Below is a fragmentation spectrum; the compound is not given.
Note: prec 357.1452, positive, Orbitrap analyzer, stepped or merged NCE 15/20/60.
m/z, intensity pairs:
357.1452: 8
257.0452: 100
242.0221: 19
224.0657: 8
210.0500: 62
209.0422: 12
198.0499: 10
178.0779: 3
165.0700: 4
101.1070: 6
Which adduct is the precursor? [M+H]+
What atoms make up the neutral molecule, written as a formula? C20H24N2S2
In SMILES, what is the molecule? CSc1ccc2c(c1)C(N1CCN(C)CC1)Cc1ccccc1S2
